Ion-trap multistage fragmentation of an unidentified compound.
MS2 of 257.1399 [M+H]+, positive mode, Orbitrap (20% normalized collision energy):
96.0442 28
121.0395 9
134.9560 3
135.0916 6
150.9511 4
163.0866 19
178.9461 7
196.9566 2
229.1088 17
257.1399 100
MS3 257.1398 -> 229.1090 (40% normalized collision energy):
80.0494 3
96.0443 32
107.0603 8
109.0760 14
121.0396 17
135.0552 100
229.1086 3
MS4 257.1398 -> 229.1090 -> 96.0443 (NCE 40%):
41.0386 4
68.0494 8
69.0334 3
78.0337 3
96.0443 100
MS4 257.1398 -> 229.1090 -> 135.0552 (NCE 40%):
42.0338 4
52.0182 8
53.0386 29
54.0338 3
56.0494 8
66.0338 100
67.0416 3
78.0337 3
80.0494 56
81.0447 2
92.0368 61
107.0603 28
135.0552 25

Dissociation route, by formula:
C14H17N4O+ -(C2H4)-> C12H13N4O+ -(C5H6N2)-> C7H7N2O+
From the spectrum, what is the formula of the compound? C14H16N4O
Identify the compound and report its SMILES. n1(C)ncc(C2CCC2)c1C(=O)Nc1ccncc1
